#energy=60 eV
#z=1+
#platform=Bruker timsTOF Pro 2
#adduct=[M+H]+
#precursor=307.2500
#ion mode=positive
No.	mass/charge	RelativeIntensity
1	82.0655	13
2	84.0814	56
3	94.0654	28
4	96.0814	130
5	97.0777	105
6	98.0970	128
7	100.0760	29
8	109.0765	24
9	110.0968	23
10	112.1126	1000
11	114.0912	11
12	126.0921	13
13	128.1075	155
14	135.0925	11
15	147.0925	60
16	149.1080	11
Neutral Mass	306.2420
Precursor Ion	C17H31N4O+
Fragments	128.1075 C7H14NO+, 112.1126 C7H14N+, 96.0814 C6H10N+
Diagnostic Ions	84.0814 = tetrahydropyridinium (piperidine type)
Formula	C17H30N4O
Rdbe	5
Groups	methoxy; tertiary amine; piperidine; pyrrolidine; imidazole
Name	1-{2-[(2S,4R)-2-(4,5-dimethyl-1H-imidazol-2-yl)-4-methoxypyrrolidin-1-yl]ethyl}piperidine
Smiles	COC1CC(c2nc(C)c(C)[nH]2)N(CCN2CCCCC2)C1
